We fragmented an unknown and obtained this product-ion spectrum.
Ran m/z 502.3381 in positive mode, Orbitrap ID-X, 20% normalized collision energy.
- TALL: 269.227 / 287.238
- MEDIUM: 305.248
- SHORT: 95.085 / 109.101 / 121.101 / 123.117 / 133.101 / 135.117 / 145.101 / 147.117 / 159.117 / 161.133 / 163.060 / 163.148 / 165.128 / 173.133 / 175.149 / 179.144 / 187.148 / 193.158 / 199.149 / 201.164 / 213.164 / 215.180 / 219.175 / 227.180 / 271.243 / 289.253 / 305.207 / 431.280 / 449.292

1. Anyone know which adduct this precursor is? [M+NH4]+
2. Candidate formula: C26H44O8
3. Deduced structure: C=C1C(OC2OC(CO)C(O)C(O)C2O)CC2C(C)(C)C(O)CCC2(C)C1CCC(C)=CCO
